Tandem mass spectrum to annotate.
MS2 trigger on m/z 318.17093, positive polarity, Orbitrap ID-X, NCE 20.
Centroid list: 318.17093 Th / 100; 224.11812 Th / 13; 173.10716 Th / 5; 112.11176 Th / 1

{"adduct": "[M+H]+", "formula": "C19H19N5", "name": "2-[5-(pyridin-2-yl)-octahydropyrrolo[3,4-b]pyrrol-1-yl]quinoxaline", "smiles": "C1C2CCN(c3cnc4ccccc4n3)C2CN1c1ccccn1"}
